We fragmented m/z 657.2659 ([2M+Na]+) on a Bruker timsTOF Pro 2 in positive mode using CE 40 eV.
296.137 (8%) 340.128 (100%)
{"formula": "C16H19N3O4", "fragments": "340.128 C16H19N3NaO4+; 296.137 C15H19N3NaO2+", "smiles": "Cc1nn(CC(=O)N2CCC(COc3ccccc3)C2)c(=O)o1"}
